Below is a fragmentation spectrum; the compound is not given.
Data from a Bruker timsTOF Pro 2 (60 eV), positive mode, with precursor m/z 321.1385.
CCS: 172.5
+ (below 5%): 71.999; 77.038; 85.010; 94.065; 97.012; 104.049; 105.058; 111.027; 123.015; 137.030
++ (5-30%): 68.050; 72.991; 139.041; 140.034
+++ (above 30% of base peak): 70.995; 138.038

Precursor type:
[M+H]+
Which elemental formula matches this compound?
C15H20N4O2S
In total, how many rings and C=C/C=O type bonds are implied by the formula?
8
Functional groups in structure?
methoxy; tertiary amine; pyrrolidine; thiazole
Deduced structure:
COC1CC(c2nc(C)no2)N(Cc2csc(C3CC3)n2)C1
